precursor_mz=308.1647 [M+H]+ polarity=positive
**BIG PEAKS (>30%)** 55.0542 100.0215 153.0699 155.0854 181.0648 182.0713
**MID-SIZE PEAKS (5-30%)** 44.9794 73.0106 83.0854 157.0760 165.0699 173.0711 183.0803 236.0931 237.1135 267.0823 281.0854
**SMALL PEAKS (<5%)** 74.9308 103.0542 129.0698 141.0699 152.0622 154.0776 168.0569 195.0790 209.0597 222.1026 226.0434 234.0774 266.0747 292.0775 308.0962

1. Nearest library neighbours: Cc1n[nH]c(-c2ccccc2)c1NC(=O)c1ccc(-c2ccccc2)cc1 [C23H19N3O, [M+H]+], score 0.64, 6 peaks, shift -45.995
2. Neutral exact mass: 307.1572
3. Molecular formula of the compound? C20H21NO2
4. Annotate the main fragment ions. 181.0648 C13H9O+, 155.0854 C12H11+, 55.0542 C4H7+
5. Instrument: Orbitrap ID-X
6. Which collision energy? NCE 60%
